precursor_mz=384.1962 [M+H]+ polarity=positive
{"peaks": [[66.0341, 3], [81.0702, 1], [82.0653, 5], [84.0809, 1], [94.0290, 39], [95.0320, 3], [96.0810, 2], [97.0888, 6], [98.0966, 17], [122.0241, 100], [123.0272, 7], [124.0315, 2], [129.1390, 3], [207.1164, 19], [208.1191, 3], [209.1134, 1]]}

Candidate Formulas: C15H30FN3O5S (-0.3 ppm), C18H29N3O4S (+2.7 ppm), C16H31FNO6P (+4.2 ppm), C18H26FN3O5 (+8.5 ppm); 62 CHNOPSFCl formulas within 10 ppm
Formula: C18H29N3O4S
Fragments: 207.1164 C8H19N2O2S+, 122.0241 C6H4NO2+, 98.0966 C6H12N+, 97.0888 C6H11N+, 94.0290 C5H4NO+
Rdbe: 6
Smiles: CC(C)COc1ncccc1C(=O)N1CCCC(CN(C)S(C)(=O)=O)C1
Instrument: Bruker timsTOF Pro 2
Collision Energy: 60 eV
Ccs: 183.7
